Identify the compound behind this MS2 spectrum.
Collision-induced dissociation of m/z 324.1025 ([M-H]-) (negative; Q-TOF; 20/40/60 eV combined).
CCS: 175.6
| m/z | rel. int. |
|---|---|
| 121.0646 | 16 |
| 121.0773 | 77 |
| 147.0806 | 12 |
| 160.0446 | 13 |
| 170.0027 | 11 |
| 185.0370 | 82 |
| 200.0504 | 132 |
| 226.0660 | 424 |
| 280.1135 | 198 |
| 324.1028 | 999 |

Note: [M-H]- assumed; M = 324.1025 + 1.0073 = 325.1098 Da.
Elemental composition C14H19N3O4S (+0.5 ppm, RDBE 7), picked from 58 formulas within 10 ppm.
Top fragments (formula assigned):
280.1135 C13H18N3O2S-, loss of carbon dioxide (CO2)
226.0660 C9H12N3O2S-, loss of C5H6O2
200.0504 C7H10N3O2S-, loss of C7H8O2
121.0773 C7H9N2-, loss of C7H9NO4S
Substructures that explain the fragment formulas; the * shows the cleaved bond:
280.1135 *C1CC2CCC1N2S(=O)(=O)c1ccc(N(C)C)nc1
200.0504 *N(*)S(=O)(=O)c1ccc(N(C)C)nc1
121.0773 *c1ccc(N(C)C)nc1
Result: 7-{[6-(dimethylamino)pyridin-3-yl]sulfonyl}-7-azabicyclo[2.2.1]heptane-2-carboxylic acid | C14H19N3O4S | CN(C)c1ccc(S(=O)(=O)N2C3CCC2C(C(=O)O)C3)cn1
